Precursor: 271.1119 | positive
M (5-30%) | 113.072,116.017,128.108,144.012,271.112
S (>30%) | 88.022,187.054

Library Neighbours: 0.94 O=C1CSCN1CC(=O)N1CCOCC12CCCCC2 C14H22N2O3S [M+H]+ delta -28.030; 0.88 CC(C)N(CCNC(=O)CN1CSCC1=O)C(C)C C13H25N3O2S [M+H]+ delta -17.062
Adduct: [M+H]+
Candidate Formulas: C12H18N2O3S (+3.0 ppm), C7H19ClN6OS (+6.2 ppm), C13H11FN6 (+6.3 ppm), C13H19O4P (+9.4 ppm); 28 CHNOPSFCl formulas within 10 ppm
Formula: C12H18N2O3S
Name: 3-[2-(3-cyclopropylmorpholin-4-yl)-2-oxoethyl]-1,3-thiazolidin-4-one
Smiles: C(C(=O)N1CCOCC1C1CC1)N1CSCC1=O
Instrument: Bruker timsTOF Pro 2
Collision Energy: 20/40/60 eV combined
Ccs: 160.4
